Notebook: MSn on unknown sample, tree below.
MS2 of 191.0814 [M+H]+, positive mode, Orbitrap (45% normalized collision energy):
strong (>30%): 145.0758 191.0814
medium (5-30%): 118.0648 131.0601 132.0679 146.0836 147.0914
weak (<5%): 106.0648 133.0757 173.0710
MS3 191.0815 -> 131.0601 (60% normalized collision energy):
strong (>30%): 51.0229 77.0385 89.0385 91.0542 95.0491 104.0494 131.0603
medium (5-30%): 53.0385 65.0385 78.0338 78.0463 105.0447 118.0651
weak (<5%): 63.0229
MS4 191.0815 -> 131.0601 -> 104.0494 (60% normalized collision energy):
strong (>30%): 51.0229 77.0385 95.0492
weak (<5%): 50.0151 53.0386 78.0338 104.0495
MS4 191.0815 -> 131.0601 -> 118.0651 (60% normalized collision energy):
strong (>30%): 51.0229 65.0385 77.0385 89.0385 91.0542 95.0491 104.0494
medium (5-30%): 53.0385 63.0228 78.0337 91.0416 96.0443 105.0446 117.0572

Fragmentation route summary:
C10H11N2O2+ -(C2H4O2)-> C8H7N2+ -(CHN)-> C7H6N+
Composition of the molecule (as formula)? C10H10N2O2
Annotation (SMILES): Cc1ccc2c(c1)ncn2CC(=O)O
